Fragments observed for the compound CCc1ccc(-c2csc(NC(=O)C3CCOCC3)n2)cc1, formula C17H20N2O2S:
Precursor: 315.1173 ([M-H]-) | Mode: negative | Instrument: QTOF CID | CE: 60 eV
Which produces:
No.	m/z	I (%)	label
1	68.002	3
2	70.984	6
3	146.020	3
4	153.067	100
5	161.043	9
6	186.025	5	C10H6N2S-
7	187.032	4	C10H7N2S-
8	201.049	21	C11H9N2S-
9	202.057	12	C11H10N2S-
CCS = 186.2
